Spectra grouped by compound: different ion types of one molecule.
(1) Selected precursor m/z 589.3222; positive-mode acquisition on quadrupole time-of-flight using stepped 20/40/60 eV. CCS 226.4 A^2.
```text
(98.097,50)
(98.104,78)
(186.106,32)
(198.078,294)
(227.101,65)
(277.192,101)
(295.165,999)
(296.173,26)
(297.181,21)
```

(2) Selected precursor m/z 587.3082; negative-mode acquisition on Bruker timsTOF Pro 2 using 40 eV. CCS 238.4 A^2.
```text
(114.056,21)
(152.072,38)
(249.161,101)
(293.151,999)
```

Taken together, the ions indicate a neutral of 294.1575 from 589.3222 as [2M+H]+, 294.1577 from 587.3082 as [2M-H]-.
formula: C15H22N2O4
fragments: from the [2M+H]+ precursor, 295.165 C15H23N2O4+; 227.101 C10H15N2O4+; 198.078 C9H12NO4+; 98.097 C6H12N+
smiles: O=C(O)C1CCN(C(=O)C2CC(=O)N(C3CCCC3)C2)C1
name: 1-(1-cyclopentyl-5-oxopyrrolidine-3-carbonyl)pyrrolidine-3-carboxylic acid
